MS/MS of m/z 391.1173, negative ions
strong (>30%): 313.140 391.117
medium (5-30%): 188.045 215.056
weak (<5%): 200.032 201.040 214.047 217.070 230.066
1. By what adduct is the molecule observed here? [M-H]-
2. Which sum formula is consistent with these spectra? C14H19F3N6O2S
3. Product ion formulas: 313.140 C13H16F3N6-, 215.056 C8H6F3N4-, 201.040 C7H4F3N4-
4. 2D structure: Cc1c(NCC2CCCN2S(C)(=O)=O)nn2c(C(F)(F)F)nnc2c1C
5. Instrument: Bruker timsTOF Pro 2
6. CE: 20/40/60 eV combined
7. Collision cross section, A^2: 183.2
